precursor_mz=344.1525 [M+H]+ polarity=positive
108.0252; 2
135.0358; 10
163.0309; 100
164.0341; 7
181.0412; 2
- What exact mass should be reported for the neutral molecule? 343.1445
- Neutral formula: C17H18FN5O2
- Fragment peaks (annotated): 163.0309 C8H4FN2O+, 135.0358 C7H4FN2+
- Elucidated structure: c12nc[nH]c1cc(F)cc2C(=O)N1CCCC1c1noc(C(C)C)n1
- Instrument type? Bruker timsTOF Pro 2
- CE: 40 eV
- Collision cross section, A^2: 181.9
